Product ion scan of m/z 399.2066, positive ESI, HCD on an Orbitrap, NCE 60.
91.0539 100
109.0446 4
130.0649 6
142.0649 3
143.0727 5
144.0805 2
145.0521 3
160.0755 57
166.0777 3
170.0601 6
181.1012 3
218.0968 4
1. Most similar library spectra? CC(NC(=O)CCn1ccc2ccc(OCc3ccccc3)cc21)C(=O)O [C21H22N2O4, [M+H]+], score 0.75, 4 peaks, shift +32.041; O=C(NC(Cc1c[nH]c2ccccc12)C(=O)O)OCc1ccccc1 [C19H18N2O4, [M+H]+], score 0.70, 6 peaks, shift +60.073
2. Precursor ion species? [M+H]+
3. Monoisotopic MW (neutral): 398.1994
4. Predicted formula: C26H26N2O2
5. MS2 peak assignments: 170.0601 C11H8NO+, 160.0755 C10H10NO+, 91.0539 C7H7+
6. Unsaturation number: 15
7. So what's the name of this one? TRPM8 antagonist 2
8. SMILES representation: c1ccc2[nH]cc(CC(C(=O)OC)N(Cc3ccccc3)Cc3ccccc3)c2c1
